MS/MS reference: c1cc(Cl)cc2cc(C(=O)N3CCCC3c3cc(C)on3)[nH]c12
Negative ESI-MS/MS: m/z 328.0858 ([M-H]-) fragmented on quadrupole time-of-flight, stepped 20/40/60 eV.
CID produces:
strong (>30%): 82.0307 [C4H4NO-] 245.0495 [C13H10ClN2O-] 328.0863 [C17H15ClN3O2-]
medium (5-30%): 149.0039 [C8H4ClN-] 150.0121 [C8H5ClN-] 193.0180 [C9H6ClN2O-] 232.0163 286.0751 [C15H13ClN3O-]
